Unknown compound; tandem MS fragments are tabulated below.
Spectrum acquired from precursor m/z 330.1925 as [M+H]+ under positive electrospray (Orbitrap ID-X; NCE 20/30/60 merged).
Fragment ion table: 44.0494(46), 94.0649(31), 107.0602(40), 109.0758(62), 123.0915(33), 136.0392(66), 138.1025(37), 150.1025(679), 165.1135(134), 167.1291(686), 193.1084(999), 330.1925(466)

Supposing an [M+H]+ ion, M works out to 330.1925 - 1.0073 = 329.1852 Da.
Mass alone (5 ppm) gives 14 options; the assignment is C17H23N5O2, error +0.1 ppm, RDBE 9.
My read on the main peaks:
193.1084 C9H13N4O+, loss of C8H11NO
167.1291 C8H15N4+, loss of C9H9NO2
165.1135 C8H13N4+, loss of C9H11NO2
150.1025 C8H12N3+, loss of C9H12N2O2
136.0392 C7H6NO2+, loss of C10H18N4
Substructure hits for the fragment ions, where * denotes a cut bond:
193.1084 *C(=O)NCc1cc(C)nc(N(C)C)n1
167.1291 *NCc1cc(C)nc(N(C)C)n1
165.1135 *NCc1cc(C)nc(N(C)C)n1
150.1025 *Cc1cc(C)nc(N(C)C)n1
It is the C17H23N5O2 compound drawn as CCOc1ccccc1NC(=O)NCc1cc(C)nc(N(C)C)n1.
